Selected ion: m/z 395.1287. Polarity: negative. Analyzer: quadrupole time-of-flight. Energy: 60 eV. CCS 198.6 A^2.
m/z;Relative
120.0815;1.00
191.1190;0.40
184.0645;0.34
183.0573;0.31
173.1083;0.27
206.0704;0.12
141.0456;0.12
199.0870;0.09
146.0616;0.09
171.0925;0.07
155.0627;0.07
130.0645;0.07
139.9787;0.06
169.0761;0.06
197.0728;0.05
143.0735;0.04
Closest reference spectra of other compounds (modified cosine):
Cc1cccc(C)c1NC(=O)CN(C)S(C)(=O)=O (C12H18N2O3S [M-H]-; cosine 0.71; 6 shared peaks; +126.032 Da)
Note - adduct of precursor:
[M-H]-
Neutral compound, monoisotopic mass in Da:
396.1353
What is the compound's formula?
C21H21ClN4O2
Peak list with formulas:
199.0870 C12H11N2O-, 191.1190 C11H15N2O-, 183.0573 C11H7N2O-, 173.1083 C11H13N2-, 171.0925 C11H11N2-, 146.0616 C9H8NO-, 141.0456 C9H5N2-, 120.0815 C8H10N-
What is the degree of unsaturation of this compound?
13
Q: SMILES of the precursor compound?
Cc1cccc(C)c1NC(=O)CN(C)c1cnn(-c2ccccc2)c(=O)c1Cl
Name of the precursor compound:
2-[(5-chloro-6-oxo-1-phenyl-1,6-dihydropyridazin-4-yl)(methyl)amino]-N-(2,6-dimethylphenyl)acetamide
